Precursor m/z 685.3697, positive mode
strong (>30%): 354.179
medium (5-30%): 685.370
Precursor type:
[2M+Na]+
Neutral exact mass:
331.1896
Empirical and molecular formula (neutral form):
C18H25N3O3
Which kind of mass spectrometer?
Bruker timsTOF Pro 2
CE:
20 eV
CCS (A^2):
266.6
